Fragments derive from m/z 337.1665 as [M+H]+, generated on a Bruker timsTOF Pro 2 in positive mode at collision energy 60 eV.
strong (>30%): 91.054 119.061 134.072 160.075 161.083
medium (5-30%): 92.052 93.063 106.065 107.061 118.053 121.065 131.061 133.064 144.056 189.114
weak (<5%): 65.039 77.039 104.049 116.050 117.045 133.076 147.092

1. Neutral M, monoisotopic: 336.1586
2. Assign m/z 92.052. C6H6N+
3. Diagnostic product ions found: 91.054 = benzyl/tropylium; 77.039 = phenyl
4. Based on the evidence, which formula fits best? C19H20N4O2
5. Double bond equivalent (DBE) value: 12
6. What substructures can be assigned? amide; methoxy; benzene ring
7. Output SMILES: CCn1cnnc1-c1ccccc1NC(=O)Cc1ccccc1OC
